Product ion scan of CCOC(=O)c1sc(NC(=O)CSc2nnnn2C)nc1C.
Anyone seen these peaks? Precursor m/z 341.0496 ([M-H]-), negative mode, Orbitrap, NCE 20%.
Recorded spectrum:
strong (>30%): 55.030 115.008 257.005 [C9H9N2O3S2-] 267.066 341.049 [C11H13N6O3S2-]
medium (5-30%): 57.975 [CNS-] 184.030 189.004
